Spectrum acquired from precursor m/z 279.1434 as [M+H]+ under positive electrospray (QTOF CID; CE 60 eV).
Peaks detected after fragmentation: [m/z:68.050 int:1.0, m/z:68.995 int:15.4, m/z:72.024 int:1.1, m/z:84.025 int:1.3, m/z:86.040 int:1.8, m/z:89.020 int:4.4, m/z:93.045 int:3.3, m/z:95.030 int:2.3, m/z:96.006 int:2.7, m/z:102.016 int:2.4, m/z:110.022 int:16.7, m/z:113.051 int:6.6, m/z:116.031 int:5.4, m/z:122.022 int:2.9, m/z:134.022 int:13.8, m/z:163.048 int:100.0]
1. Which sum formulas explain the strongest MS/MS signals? 163.048 C6H6F3N2+; 134.022 C5H3F3N+; 116.031 C5H4F2N+; 113.051 C5H6FN2+; 68.995 CF3+
2. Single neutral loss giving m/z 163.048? C5H12N2O
3. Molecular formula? C11H17F3N4O
4. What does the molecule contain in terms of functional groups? amide; primary amine; pyrazole; trifluoromethyl
5. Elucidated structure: CCC(N)C(=O)N(C)Cc1cn(C)nc1C(F)(F)F
